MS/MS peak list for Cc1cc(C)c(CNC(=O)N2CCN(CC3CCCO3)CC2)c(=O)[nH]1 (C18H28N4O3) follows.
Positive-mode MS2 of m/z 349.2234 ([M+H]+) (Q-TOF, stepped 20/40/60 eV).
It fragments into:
[85.066, 22]; [87.093, 25]; [93.058, 41]; [108.082, 85]; [136.077, 790]; [171.150, 1000]; [179.082, 105]; [349.224, 23]
